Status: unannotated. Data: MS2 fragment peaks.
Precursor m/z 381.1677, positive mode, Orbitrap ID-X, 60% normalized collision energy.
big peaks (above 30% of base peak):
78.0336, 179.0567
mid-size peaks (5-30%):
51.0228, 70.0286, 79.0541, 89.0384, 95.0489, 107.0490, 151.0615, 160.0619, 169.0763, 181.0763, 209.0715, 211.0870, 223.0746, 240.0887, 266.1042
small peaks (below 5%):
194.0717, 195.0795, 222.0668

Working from [M+H]+: M = 381.1677 - 1.0073 = 380.1604 Da.
A 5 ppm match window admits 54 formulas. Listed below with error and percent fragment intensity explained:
C16H21FN6O4 -1.1 ppm, 82%
C10H22FN10O3P +1.6 ppm, 98%
C19H20N6O3 +1.9 ppm, 100%
C15H24F3N4O2P +4.0 ppm, 87%
Rather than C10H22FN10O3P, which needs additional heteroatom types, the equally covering C19H20N6O3 is selected (+1.9 ppm, RDBE 13).
MS2 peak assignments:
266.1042 C14H12N5O+, loss of C5H9NO2
209.0715 C13H9N2O+, loss of C6H12N4O2
169.0763 C11H9N2+, loss of C8H12N4O3
160.0619 C7H6N5+, loss of C12H15NO3
89.0384 C7H5+, loss of C12H16N6O3
78.0336 C5H4N+, loss of C14H17N5O3
70.0286 C3H4NO+, loss of C16H17N5O2
In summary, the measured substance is Cc1ccc(NC(=O)c2ccnc3c2nnn3C)cc1C(=O)N1CCOCC1, of composition C19H20N6O3.
